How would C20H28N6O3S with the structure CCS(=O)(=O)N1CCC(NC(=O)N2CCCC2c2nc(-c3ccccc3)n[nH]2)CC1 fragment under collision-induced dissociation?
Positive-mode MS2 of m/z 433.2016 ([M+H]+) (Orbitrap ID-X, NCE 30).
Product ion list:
215.1290 100
70.0648 41
146.0709 34
241.1083 18
198.1023 3
